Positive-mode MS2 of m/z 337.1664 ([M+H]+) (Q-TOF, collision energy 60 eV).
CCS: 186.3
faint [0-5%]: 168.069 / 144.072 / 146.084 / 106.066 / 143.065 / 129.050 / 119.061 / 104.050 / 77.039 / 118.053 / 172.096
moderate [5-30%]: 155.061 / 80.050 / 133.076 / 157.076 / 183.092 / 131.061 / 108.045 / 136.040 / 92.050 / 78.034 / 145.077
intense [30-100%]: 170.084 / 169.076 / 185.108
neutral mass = 336.1586
precursor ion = C19H21N4O2+
fragments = 185.108 C12H13N2+, 183.092 C12H11N2+, 170.084 C11H10N2+, 169.076 C11H9N2+, 157.076 C10H9N2+, 155.061 C10H7N2+, 133.076 C8H9N2+, 80.050 C5H6N+
formula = C19H20N4O2
rdbe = 12
groups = amide, benzene ring, pyridine, pyrrolidine, imidazole
smiles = Cn1ccc(C(=O)N2CCCC2c2nc3ccccc3n2C)cc1=O
